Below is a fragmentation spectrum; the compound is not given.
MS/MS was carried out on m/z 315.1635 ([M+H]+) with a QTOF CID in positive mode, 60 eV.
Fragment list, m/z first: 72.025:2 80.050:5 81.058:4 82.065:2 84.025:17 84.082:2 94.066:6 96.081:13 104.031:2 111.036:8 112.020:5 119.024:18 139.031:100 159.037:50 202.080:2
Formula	C14H20F2N4O2
Smiles	CN1CCC2OCCN(C(=O)c3ccnn3CC(F)F)C2C1
